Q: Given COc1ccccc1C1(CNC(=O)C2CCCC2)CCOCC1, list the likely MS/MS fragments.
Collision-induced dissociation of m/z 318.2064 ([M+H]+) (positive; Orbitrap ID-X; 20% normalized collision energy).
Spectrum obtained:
HIGH (above 30% of base peak): [114.0912; 210.1489; 318.2063]
MID (5-30%): [69.0697; 97.0646; 159.0804; 175.1117; 180.1383; 187.1117; 205.1222; 222.1491]
LOW (below 5%): [84.0805; 96.0806; 98.0962; 121.0646; 135.0803; 161.0960]
